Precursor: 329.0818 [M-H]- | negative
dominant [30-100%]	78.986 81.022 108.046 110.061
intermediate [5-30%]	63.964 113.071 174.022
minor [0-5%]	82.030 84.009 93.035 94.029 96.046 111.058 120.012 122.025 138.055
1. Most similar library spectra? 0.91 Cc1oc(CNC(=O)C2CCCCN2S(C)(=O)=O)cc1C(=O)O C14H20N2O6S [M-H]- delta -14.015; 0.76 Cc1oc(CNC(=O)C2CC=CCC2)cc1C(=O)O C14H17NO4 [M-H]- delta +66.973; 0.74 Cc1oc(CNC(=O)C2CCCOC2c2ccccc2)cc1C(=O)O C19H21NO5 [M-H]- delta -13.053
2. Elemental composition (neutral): C13H18N2O6S
3. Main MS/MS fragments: 174.022 C6H8NO3S-, 113.071 C5H9N2O-, 110.061 C6H8NO-, 108.046 C6H6NO-, 94.029 C5H4NO-, 81.022 C4H3NO-, 78.986 CH3O2S-, 63.964 O2S-
4. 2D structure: Cc1oc(CNC(=O)C2CCCN2S(C)(=O)=O)cc1C(=O)O
5. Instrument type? Bruker timsTOF Pro 2
6. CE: 60 eV
7. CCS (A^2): 175.3
